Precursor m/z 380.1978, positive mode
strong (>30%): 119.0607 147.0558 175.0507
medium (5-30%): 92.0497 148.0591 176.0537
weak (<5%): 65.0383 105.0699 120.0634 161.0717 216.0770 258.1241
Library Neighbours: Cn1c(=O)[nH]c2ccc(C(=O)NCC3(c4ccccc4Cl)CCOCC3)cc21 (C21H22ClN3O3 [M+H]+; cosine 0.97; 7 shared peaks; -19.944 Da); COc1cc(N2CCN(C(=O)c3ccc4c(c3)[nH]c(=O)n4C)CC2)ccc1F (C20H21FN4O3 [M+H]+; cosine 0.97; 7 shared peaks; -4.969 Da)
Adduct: [M+H]+
Candidate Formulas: C22H25N3O3 (+2.5 ppm), C14H29N5O5S (+4.2 ppm), C12H29N9OS2 (-8.2 ppm), C15H30N3O6P (+8.7 ppm); 56 CHNOPSFCl formulas within 10 ppm
Formula: C22H25N3O3
Fragments: 216.0770 C11H10N3O2+, 175.0507 C9H7N2O2+, 147.0558 C8H7N2O+, 119.0607 C7H7N2+, 92.0497 C6H6N+
Rdbe: 12
Groups: amide; benzene ring; piperidine; imidazole
Smiles: Cc1cccc(C)c1OC1CCN(C(=O)c2ccc3c(c2)[nH]c(=O)n3C)CC1
Name: 5-[4-(2,6-dimethylphenoxy)piperidine-1-carbonyl]-1-methyl-2,3-dihydro-1H-1,3-benzodiazol-2-one
Instrument: Bruker timsTOF Pro 2
Collision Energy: 60 eV
Ccs: 200.9
